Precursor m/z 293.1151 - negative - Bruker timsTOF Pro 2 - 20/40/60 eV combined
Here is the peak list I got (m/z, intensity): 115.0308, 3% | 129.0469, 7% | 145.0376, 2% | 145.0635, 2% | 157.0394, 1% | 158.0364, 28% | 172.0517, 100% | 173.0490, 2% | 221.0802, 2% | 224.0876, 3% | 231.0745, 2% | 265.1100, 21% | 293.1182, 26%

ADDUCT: [M-H]-
FORMULA: C15H14N6O
SMILES: Cc1cccc(C(=O)Nc2cccc(-n3nnnc3C)c2)n1
